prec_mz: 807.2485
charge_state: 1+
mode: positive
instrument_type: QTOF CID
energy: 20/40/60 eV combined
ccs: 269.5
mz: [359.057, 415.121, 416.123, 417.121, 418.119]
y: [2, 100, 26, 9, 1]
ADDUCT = [2M+Na]+
FORMULA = C21H20N4O2S
RDBE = 14
